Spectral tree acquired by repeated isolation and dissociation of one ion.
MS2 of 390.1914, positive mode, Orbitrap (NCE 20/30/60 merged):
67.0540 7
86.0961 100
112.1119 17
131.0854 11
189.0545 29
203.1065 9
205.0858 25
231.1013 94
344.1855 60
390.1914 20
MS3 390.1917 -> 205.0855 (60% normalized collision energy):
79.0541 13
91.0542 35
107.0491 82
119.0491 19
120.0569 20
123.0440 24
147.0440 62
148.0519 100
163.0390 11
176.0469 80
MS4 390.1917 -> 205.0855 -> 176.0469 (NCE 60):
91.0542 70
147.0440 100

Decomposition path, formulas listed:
C21H28NO6+ -(C9H15NO3)-> C12H13O3+ -(C2H5)-> C10H8O3+
Adduct: [M+H]+
Formula: C21H27NO6
Class: Organic acids and derivatives / Carboxylic acids and derivatives
Smiles: CCCc1cc(=O)oc2cc(OC(C)C(=O)NC(CC(C)C)C(=O)O)ccc12
Name: (2S)-4-methyl-2-(2-((2-oxo-4-propyl-2H-chromen-7-yl)oxy)propanamido)pentanoic acid
